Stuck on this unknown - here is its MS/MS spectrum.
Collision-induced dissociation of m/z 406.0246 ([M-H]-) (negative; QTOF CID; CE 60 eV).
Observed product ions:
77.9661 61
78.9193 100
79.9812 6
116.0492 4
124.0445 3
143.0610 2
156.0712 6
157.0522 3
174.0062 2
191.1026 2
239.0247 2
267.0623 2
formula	C14H19BrFN3O3S
smiles	C(N)(=O)CCC1CCCN(c2c(F)cc(S(N)(=O)=O)cc2Br)C1
